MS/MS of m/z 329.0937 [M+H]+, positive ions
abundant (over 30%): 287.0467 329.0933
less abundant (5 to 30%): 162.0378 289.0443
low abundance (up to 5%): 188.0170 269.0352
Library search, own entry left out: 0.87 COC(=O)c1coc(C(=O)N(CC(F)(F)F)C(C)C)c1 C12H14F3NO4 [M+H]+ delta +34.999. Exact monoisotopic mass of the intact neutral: 328.0857. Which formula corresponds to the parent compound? C15H15F3N2OS. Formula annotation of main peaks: 287.0467 C12H10F3N2OS+, 188.0170 C10H6NOS+. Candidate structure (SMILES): CC(C)N(CC(F)(F)F)C(=O)c1ccc(-c2cscn2)cc1. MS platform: Bruker timsTOF Pro 2. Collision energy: 20 eV. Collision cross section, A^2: 171.3.
